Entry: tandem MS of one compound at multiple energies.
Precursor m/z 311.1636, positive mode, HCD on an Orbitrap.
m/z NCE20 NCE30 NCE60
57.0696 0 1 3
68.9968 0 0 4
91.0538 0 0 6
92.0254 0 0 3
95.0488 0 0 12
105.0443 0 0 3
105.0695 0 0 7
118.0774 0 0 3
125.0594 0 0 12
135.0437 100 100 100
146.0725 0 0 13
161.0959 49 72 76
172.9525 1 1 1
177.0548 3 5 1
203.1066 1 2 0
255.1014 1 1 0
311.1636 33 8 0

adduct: [M+H]+
formula: C20H22O3
smiles: COc1ccc(C(=O)CC(=O)c2ccc(C(C)(C)C)cc2)cc1
name: Avobenzone
